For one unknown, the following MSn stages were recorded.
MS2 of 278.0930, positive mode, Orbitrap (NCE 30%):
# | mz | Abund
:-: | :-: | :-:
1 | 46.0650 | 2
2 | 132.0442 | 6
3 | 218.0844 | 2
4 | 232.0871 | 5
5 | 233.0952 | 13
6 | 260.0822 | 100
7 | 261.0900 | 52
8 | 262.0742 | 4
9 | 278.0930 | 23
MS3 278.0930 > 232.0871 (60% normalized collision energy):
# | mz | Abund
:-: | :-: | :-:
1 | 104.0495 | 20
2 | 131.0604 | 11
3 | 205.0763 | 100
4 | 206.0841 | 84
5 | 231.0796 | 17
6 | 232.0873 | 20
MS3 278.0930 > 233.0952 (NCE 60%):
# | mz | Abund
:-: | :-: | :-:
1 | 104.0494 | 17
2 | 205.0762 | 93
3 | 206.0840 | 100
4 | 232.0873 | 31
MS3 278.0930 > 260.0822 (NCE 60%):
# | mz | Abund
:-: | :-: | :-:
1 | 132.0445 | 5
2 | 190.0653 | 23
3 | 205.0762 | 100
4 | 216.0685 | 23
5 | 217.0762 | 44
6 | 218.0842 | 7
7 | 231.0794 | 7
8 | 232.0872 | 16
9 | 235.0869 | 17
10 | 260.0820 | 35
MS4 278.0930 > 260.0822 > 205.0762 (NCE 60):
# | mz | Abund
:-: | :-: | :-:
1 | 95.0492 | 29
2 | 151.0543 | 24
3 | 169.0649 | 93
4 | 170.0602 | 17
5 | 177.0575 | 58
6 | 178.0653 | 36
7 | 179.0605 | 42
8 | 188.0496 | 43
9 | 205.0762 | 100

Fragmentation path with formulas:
C16H12N3O2+ -(CH2O2)-> C15H10N3+
C16H12N3O2+ -(CHO2)-> C15H11N3+
C16H12N3O2+ -(H2O)-> C16H10N3O+ -(C2HNO)-> C14H9N2+
{"adduct": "[M+H]+", "formula": "C16H11N3O2", "class": "Organoheterocyclic compounds > Indoles and derivatives > Hydroxyindoles", "name": "INDIRUBIN-3'-MONOXIME", "smiles": "O=Nc1c(-c2c(O)[nH]c3ccccc23)[nH]c2ccccc12"}
